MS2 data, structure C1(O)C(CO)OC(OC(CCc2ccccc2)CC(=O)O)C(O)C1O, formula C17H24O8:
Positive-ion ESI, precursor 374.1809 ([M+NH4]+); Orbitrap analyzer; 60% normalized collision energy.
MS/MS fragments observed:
(69.0332 0.04) C4H5O+, (85.0281 0.12) C4H5O2+, (91.0539 0.46) C7H7+, (97.0282 0.03) C5H5O2+, (117.0696 1.00) C9H9+, (129.0695 0.04) C10H9+, (131.0853 0.65) C10H11+, (159.0802 0.06) C11H11O+
